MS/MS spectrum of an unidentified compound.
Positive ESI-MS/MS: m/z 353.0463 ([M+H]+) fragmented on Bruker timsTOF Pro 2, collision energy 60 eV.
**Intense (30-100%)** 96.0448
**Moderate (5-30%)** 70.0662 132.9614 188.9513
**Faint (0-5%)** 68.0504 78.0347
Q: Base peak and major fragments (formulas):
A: 188.9513 C7H3Cl2O2+; 132.9614 C5H3Cl2+; 96.0448 C5H6NO+; 78.0347 C5H4N+; 70.0662 C4H8N+
Q: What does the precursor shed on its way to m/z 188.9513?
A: C9H12N2O
Q: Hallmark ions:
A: 70.0662 = pyrrolinium (proline/pyrrolidine immonium)
Q: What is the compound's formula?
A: C16H14Cl2N2O3
Q: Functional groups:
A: amide; phenol; benzene ring; pyridine; pyrrolidine; aryl chloride
Q: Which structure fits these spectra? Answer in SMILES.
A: O=C(c1c(O)cc(Cl)cc1Cl)N1CCC(Oc2cccnc2)C1
